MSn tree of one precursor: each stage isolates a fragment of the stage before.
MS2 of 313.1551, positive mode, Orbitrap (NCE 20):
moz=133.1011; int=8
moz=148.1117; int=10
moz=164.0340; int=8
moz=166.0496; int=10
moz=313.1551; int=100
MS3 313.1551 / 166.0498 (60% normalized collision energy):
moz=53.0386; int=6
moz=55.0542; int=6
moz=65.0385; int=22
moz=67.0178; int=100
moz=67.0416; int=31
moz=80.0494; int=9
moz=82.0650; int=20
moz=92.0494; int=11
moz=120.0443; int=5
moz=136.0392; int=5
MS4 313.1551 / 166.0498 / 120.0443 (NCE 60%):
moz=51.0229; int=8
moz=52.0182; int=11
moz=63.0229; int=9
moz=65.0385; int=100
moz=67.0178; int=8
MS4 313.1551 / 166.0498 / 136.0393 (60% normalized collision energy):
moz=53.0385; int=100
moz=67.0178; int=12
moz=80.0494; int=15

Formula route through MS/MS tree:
C18H21N2O3+, minus C10H13N gives C8H8NO3+, minus CH2O2 gives C7H6NO+
C18H21N2O3+, minus C10H13N gives C8H8NO3+, minus CH2O gives C7H6NO2+
Adduct: [M+H]+
Formula: C18H20N2O3
Smiles: Cc1ncc(C(=O)O)cc1C(=O)NCc1ccc(C(C)C)cc1
